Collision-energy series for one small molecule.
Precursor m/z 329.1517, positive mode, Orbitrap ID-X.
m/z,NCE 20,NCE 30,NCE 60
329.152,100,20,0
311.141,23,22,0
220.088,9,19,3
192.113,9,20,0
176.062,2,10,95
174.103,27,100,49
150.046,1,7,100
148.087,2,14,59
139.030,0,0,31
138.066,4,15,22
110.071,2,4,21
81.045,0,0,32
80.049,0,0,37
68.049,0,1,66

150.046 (C7H5FN3+) becomes the base peak at high energy, while 329.152 (C16H18FN6O+) holds that role at low energy.
ADDUCT	[M+H]+
FRAGMENTS	311.141 C16H16FN6+, 220.088 C11H11FN3O+, 192.113 C10H14N3O+, 176.062 C9H7FN3+, 174.103 C10H12N3+, 150.046 C7H5FN3+, 148.087 C8H10N3+, 138.066 C6H8N3O+
FORMULA	C16H17FN6O
SMILES	N#Cc1cnc(NCC2CCC(c3nc(C4CC4)n[nH]3)O2)c(F)c1
